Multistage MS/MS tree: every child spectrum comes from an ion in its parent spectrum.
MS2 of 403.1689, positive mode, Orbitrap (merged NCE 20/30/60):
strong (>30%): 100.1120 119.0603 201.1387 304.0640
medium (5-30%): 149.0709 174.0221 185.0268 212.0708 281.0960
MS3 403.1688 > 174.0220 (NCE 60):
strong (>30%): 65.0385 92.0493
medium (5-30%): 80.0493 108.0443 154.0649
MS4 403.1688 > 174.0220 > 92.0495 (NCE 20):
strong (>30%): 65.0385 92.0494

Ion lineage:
C21H27N2O4S+ -(C15H19NO)-> C6H8NO3S+ -(H2O3S)-> C6H6N+
{"adduct": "[M+H]+", "formula": "C21H26N2O4S", "smiles": "CCOc1ccc(S(=O)(=O)Nc2ccccc2C(=O)NC2CCCCC2)cc1"}
